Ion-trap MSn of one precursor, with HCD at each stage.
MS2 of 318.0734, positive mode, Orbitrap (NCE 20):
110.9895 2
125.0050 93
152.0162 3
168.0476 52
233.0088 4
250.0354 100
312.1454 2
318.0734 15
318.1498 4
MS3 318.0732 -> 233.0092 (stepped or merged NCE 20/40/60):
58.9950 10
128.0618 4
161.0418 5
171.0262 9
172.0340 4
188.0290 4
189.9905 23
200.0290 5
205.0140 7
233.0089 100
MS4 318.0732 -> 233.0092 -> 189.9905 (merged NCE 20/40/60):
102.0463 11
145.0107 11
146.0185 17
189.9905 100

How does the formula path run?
C15H16N3OS2+ -(C3H7N3)-> C12H9OS2+ -(C2H3O)-> C10H6S2+
Question: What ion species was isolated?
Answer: [M+H]+
Question: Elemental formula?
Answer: C15H15N3OS2
Question: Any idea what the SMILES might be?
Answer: Cc1csc(C(=O)NCC(c2ccsc2)n2cccn2)c1
